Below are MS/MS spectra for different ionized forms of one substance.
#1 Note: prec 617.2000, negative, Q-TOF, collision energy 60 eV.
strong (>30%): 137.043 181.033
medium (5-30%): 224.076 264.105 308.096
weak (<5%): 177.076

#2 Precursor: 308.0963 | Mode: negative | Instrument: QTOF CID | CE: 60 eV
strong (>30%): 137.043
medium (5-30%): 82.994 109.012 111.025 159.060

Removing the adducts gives 309.1036 from 617.2000 as [2M-H]-, 309.1036 from 308.0963 as [M-H]-.
formula	C15H19NO4S
fragments	from the [2M-H]- precursor, 308.096 C15H18NO4S-, 264.105 C14H18NO2S-, 224.076 C11H14NO2S-, 181.033 C9H9O2S-, 137.043 C8H9S-
smiles	O=C(O)CC1CN(C(=O)c2csc3c2CCCC3)CCO1
name	2-[4-(4,5,6,7-tetrahydro-1-benzothiophene-3-carbonyl)morpholin-2-yl]acetic acid
